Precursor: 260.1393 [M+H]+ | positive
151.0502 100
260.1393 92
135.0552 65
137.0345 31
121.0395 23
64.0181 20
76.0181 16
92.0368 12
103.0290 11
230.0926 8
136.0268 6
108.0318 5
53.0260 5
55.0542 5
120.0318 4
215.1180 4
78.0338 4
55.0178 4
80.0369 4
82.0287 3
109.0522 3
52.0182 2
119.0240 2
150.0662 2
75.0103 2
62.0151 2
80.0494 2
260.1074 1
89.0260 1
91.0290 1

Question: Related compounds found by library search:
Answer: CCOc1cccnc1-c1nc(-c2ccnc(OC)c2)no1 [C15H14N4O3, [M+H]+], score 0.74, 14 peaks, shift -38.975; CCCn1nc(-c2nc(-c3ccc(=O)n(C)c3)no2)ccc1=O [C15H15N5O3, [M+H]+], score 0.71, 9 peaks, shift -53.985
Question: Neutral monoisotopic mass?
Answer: 259.1321
Question: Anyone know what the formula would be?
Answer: C14H17N3O2
Question: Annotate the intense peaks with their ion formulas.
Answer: 135.0552 C7H7N2O+; 121.0395 C6H5N2O+; 64.0181 C4H2N+
Question: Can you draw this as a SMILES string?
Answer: c1(OC)cc(-c2noc(C(C)(C)C3CC3)n2)ccn1
Question: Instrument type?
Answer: Orbitrap ID-X, MSn scans merged into one pseudo-MS2
Question: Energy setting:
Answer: NCE 20/40/45/60 merged
